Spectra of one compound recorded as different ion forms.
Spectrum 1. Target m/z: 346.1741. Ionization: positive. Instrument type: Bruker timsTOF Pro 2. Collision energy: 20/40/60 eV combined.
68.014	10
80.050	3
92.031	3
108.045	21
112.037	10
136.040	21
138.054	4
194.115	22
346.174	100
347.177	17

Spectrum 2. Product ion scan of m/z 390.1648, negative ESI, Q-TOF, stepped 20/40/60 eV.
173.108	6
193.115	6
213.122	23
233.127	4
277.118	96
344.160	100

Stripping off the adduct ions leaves 345.1668 from 346.1741 as [M+H]+, 345.1666 from 390.1648 as [M+HCOO]-.
1. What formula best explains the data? C16H22F3N3O2
2. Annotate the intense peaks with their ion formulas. from the [M+HCOO]- precursor, 344.160 C16H21F3N3O2-; 173.108 C11H13N2-
3. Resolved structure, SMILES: O=C(NCCC1CCN(CC(F)(F)F)CC1)c1conc1C1CC1
4. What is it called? 3-cyclopropyl-N-{2-[1-(2,2,2-trifluoroethyl)piperidin-4-yl]ethyl}-1,2-oxazole-4-carboxamide
